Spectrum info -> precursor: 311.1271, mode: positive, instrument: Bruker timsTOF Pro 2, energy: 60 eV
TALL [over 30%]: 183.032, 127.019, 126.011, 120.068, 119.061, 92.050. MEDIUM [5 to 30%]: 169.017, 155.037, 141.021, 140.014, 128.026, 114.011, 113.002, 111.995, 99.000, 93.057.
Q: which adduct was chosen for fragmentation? [M+H]+. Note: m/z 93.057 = C6H7N+. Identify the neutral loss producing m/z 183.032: C6H12N2O. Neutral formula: C14H19ClN4O2. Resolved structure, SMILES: O=C(c1cnc(N(C)C)c(Cl)c1)N1CCCNC(=O)C1C.
